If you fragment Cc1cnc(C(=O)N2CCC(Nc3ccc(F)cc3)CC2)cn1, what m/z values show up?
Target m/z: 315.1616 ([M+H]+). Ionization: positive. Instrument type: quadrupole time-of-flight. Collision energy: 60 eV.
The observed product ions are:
tall (>30%):
93.0451 [C5H5N2+]
medium (5-30%):
66.0340 [C4H4N+] 84.0812 [C5H10N+]
short (<5%):
82.0655 [C5H8N+] 121.0408 [C6H5N2O+]
Ion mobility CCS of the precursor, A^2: 175.5
